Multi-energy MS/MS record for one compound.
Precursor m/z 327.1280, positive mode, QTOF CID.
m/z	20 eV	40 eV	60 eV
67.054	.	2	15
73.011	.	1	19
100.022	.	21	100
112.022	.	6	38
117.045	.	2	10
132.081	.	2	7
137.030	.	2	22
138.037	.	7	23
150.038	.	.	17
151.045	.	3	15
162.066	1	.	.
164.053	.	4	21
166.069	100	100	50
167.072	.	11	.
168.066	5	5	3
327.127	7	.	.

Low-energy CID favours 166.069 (C9H12NS+), whereas high-energy CID favours 100.022 (C4H6NS+).
adduct: [M+H]+
fragments: 166.069 C9H12NS+, 164.053 C9H10NS+, 151.045 C8H9NS+, 150.038 C8H8NS+, 138.037 C7H8NS+, 137.030 C7H7NS+, 117.045 C7H5N2+, 112.022 C5H6NS+
formula: C17H18N4OS
smiles: Cc1csc(C2(NC(=O)c3ccc(C#N)c(C)n3)CCCC2)n1
